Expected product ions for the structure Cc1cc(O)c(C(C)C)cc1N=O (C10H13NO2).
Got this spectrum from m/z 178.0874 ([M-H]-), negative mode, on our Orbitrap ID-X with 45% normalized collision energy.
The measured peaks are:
# dominant [30-100%]
178.0872; 163.0636; 149.0845; 134.0610; 133.0656
# intermediate [5-30%]
163.0770; 162.0560; 148.0891; 147.0688; 132.0452; 107.0374; 105.0217; 83.0499
# minor [0-5%]
147.0818
